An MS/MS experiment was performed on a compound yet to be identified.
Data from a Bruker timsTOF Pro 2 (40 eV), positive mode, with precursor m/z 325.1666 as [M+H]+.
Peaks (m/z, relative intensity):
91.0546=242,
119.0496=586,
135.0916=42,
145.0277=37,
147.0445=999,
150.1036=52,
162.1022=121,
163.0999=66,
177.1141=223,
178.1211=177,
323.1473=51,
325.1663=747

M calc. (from [M+H]+): 325.1666 - 1.0073 = 324.1593 Da
Elemental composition C18H20N4O2 (+2.2 ppm, RDBE 11), picked from 34 formulas within 10 ppm.
Diagnostic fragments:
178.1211 C11H16NO+, loss of C7H5N3O
177.1141 C9H13N4+, loss of C9H8O2
163.0999 C8H11N4+, loss of C10H10O2
162.1022 C9H12N3+, loss of C9H9NO2
147.0445 C9H7O2+, loss of C9H14N4
119.0496 C8H7O+, loss of C10H14N4O
91.0546 C7H7+, loss of C11H14N4O2; benzyl/tropylium
Q: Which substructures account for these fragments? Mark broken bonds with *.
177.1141 *N1CCc2nnc(N(C)C)cc2C1
162.1022 *CCc1nnc(N(C)C)cc1C*
147.0445 *C(=O)c1ccc2c(c1)COC2
119.0496 *c1ccc2c(c1)COC2
Structure: CN(C)c1cc2c(nn1)CCN(C(=O)c1ccc3c(c1)COC3)C2 (C18H20N4O2).
